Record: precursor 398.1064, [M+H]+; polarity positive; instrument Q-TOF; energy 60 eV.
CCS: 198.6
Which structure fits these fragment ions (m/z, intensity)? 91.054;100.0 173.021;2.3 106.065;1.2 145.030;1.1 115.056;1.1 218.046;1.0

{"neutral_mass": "397.0984", "formula": "C21H19NO5S", "precursor_ion": "C21H20NO5S+", "fragments": "91.054 C7H7+", "rdbe": "13", "name": "N-benzyl-N-(1,1-dioxo-1lambda6-thiolan-3-yl)-2-oxo-2H-chromene-3-carboxamide", "smiles": "O=C(c1cc2ccccc2oc1=O)N(Cc1ccccc1)C1CCS(=O)(=O)C1"}
